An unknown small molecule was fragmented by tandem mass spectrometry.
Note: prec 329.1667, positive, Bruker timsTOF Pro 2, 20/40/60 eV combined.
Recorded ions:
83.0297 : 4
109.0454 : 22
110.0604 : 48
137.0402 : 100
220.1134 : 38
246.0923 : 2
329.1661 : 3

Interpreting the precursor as [M+H]+ gives M = 329.1667 - 1.0073, i.e. 328.1594 Da.
Formula: C19H21FN2O2, +2.2 ppm, RDBE 10 (one of 42 candidates at 10 ppm).
Formulas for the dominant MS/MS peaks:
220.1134 C13H15FNO+, loss of C6H7NO
137.0402 C8H6FO+, loss of C11H16N2O
110.0604 C6H8NO+, loss of C13H14FNO
109.0454 C7H6F+, loss of C12H16N2O2; fluorobenzyl
Pieces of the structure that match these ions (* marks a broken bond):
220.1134 *C1CCN(C(=O)c2cc(C)ccc2F)CC1
137.0402 *C(=O)c1cc(C)ccc1F
110.0604 *Oc1ccncc1C
109.0454 *c1cc(C)ccc1F
Identified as 4-{[1-(2-fluoro-5-methylbenzoyl)piperidin-4-yl]oxy}-3-methylpyridine (C19H21FN2O2); SMILES: Cc1ccc(F)c(C(=O)N2CCC(Oc3ccncc3C)CC2)c1
